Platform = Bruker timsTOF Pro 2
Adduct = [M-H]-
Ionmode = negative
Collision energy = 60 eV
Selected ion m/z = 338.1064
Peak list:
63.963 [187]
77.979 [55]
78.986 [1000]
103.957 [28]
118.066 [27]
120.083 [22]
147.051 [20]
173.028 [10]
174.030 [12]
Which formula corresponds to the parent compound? C16H21NO5S. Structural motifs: carboxylic acid, amide, sulfone, benzene ring. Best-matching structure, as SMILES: C1CCC(S(=O)(=O)CC(=O)Nc2cccc(C(C)C(=O)O)c2)C1.
